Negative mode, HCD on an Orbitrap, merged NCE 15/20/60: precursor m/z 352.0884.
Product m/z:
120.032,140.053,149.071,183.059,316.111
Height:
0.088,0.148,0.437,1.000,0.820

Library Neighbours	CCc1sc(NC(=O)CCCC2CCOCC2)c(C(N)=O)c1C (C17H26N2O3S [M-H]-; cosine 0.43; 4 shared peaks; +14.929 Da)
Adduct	[M+Cl]-
Candidate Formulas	C9H22ClFN5O2P (+2.0 ppm), C16H19N3O2S (-2.5 ppm), C8H21ClFN7OS (-3.4 ppm), C10H24ClN3O4S (+4.4 ppm), C24H15N (-4.6 ppm); 25 CHNOPSFCl formulas within 5 ppm
Formula	C16H19N3O2S
Precursor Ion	C16H19ClN3O2S-
Fragments	316.111 C16H18N3O2S-
Smiles	CCc1c(C)sc(NC(=O)Nc2ccc(C)cc2)c1C(N)=O
